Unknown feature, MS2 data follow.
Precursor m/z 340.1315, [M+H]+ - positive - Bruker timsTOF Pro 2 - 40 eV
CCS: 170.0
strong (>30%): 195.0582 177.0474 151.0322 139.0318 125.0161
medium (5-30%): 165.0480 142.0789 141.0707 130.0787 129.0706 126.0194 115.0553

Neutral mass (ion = [M+H]+): 340.1315 - 1.0073 = 339.1242 Da.
59 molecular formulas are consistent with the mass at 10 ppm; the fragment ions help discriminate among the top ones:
C17H22ClNO4 +1.4 ppm, 100%
C16H22NO5P +2.0 ppm, 100%
C15H18FN3O5 +3.5 ppm, 100%
Fragment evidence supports C17H22ClNO4 and C16H22NO5P equally; accepted formula C17H22ClNO4 at +1.4 ppm with RDBE 7.
Going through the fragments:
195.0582 C11H12ClO+, loss of C6H11NO3
177.0474 C11H10Cl+, loss of C6H13NO4
151.0322 C9H8Cl+, loss of C8H15NO4
139.0318 C8H8Cl+, loss of C9H15NO4
125.0161 C7H6Cl+, loss of C10H17NO4; chlorobenzyl
Candidate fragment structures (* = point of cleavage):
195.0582 *C1(c2ccccc2Cl)CCOCC1
It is 3-{[4-(2-chlorophenyl)oxan-4-yl]formamido}-2,2-dimethylpropanoic acid, C17H22ClNO4; SMILES string CC(C)(CNC(=O)C1(c2ccccc2Cl)CCOCC1)C(=O)O.
